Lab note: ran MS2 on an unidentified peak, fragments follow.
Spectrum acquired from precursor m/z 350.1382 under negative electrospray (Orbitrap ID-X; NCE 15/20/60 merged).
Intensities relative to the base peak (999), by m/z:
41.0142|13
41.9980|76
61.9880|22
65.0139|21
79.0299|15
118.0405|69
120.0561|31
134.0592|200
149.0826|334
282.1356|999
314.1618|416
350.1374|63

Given [M+Cl]-, one obtains M = 350.1382 - 34.9694 = 315.1688 Da.
With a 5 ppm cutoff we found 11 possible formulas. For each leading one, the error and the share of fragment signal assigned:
C11H22ClN9 +0.4 ppm, 28%
C11H21F4N5O +1.8 ppm, 4%
C15H25NO6 +1.9 ppm, 4%
C16H21N5O2 -2.3 ppm, 35%
C8H23ClFN9O -3.2 ppm, 19%
C11H22ClN9 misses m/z 41.9980; C16H21N5O2 gets it as CNO-.
The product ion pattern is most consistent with C16H21N5O2 (mass error -2.3 ppm, RDBE 9).
Peak-by-peak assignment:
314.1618 C16H20N5O2-, loss of hydrogen chloride (ClH)
282.1356 C15H16N5O-, loss of CH5ClO
149.0826 C7H9N4-, loss of C9H12ClNO2
118.0405 C6H4N3-, loss of C10H17ClN2O2
41.9980 CNO-, loss of C15H21ClN4O; cyanate
Candidate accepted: CC(C)C(NC(=O)C1CCCC(=O)N1)c1nnc2ccccn12, C16H21N5O2.
